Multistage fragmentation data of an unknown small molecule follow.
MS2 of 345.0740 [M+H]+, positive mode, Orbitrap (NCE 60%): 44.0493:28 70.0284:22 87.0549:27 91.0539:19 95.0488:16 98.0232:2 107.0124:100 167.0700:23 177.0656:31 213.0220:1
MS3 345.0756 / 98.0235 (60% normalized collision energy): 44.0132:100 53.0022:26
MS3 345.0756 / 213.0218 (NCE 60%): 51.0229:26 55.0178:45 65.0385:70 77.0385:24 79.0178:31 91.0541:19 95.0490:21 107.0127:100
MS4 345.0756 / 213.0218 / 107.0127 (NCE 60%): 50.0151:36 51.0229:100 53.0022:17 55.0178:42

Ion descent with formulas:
C13H17N2O7S+, minus C9H13NO5S gives C4H4NO2+
C13H17N2O7S+, minus C4H8N2O3 gives C9H9O4S+, minus C3H6O2S gives C6H3O2+
{"formula": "C13H16N2O7S", "smiles": "NC(=O)CC(NS(=O)(=O)c1ccc2c(c1)OCCCO2)C(=O)O"}
